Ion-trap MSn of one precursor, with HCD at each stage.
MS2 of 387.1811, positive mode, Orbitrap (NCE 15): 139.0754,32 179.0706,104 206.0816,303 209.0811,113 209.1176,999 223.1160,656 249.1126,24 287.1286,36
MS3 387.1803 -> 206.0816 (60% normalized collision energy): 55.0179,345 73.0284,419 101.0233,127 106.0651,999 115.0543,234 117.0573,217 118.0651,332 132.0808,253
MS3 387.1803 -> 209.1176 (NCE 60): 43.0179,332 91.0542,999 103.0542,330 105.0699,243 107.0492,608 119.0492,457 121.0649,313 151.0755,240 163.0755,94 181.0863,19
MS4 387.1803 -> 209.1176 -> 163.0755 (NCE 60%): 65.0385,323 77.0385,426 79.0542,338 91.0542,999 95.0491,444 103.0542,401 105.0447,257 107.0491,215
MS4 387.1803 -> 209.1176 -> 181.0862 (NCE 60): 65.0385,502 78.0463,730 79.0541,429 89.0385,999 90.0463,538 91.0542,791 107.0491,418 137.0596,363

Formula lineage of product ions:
C22H27O6+ -(C10H10O3)-> C12H17O3+ -(C2H6O)-> C10H11O2+
C22H27O6+ -(C10H10O3)-> C12H17O3+ -(C2H4)-> C10H13O3+
{"adduct": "[M+H]+", "formula": "C22H26O6", "class": "Cinnamaldehydes", "smiles": "COc1cc(C=CC=O)ccc1OC(C)Cc1cc(OC)c(OC)c(OC)c1"}
